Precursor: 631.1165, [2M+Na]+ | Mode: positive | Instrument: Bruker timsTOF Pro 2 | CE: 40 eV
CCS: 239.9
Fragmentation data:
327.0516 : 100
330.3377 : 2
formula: C13H12N4O3S
precursor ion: C26H24N8NaO6S2+
